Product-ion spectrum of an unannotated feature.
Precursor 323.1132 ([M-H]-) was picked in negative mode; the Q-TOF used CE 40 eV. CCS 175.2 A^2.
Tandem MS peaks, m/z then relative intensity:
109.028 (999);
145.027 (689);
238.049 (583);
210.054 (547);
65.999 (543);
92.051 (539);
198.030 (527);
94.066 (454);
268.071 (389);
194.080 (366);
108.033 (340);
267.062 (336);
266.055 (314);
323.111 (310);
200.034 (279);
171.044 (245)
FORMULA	C15H15F3N4O
NAME	N-cyclopropyl-5-methyl-N-{[4-(trifluoromethyl)phenyl]methyl}-2H-1,2,3-triazole-4-carboxamide
SMILES	Cc1n[nH]nc1C(=O)N(Cc1ccc(C(F)(F)F)cc1)C1CC1
